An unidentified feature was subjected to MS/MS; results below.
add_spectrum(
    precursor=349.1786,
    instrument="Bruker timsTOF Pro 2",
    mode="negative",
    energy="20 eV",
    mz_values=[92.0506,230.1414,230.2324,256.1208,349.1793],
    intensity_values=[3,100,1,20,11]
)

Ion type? [M-H]-
Enter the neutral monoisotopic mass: 350.1855
Which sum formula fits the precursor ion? C19H21N6O-
Precursor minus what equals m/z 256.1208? C6H7N
Based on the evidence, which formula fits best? C19H22N6O
RDBE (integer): 12
Structural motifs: urea; benzene ring; piperidine; pyrimidine
Output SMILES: Cc1nc(N2CCC(NC(=O)Nc3ccccc3)CC2)c2cc[nH]c2n1
So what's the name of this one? 3-(1-{2-methyl-7H-pyrrolo[2,3-d]pyrimidin-4-yl}piperidin-4-yl)-1-phenylurea
